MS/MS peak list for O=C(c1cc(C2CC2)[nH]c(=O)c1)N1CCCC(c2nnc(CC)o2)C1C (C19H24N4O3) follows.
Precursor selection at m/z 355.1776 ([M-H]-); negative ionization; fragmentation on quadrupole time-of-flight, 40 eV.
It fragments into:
strong (>30%): 243.1145 [C14H15N2O2-] 284.1416
medium (5-30%): 94.0664 [C6H8N-] 134.0608 [C8H8NO-] 177.0670 [C9H9N2O2-] 189.0673 [C10H9N2O2-] 203.0829 [C11H11N2O2-] 355.1788 [C19H23N4O3-]
CCS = 191.3
